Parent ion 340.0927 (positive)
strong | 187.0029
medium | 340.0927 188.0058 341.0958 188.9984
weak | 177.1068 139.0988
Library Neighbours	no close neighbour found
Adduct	[M+H]+
Formula	C15H15F2N3O2S
Name	5-(1-{4-[(difluoromethyl)sulfanyl]benzoyl}pyrrolidin-3-yl)-3-methyl-1,2,4-oxadiazole
Smiles	Cc1noc(C2CCN(C(=O)c3ccc(SC(F)F)cc3)C2)n1
Instrument	Bruker timsTOF Pro 2
Collision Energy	20 eV
Ccs	177.8
